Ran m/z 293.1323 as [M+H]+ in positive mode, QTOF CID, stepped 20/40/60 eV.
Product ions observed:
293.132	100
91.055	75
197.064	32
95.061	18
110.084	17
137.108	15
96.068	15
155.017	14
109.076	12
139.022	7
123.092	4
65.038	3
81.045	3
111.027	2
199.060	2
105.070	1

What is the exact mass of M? 292.1245
Write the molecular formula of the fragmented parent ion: C15H21N2O2S+
What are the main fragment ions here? 197.064 C10H13O2S+, 155.017 C7H7O2S+, 137.108 C8H13N2+, 110.084 C6H10N2+, 109.076 C6H9N2+, 96.068 C5H8N2+, 95.061 C5H7N2+, 91.055 C7H7+
The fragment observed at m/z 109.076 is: C6H9N2+
The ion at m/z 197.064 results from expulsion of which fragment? C5H8N2
Assigned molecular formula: C15H20N2O2S
Hydrogen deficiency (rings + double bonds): 7
Predicted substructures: benzene ring, imidazole
In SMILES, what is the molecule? Cc1cccc(S(=O)(=O)CCCn2cnc(C)c2C)c1
